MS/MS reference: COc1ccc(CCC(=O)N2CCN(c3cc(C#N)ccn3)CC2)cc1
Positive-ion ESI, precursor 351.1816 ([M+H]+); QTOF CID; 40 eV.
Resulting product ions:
M/Z	rel. int.
121.066	999
135.082	28
146.072	985
172.088	66
189.114	237
Ion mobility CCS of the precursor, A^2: 179.5
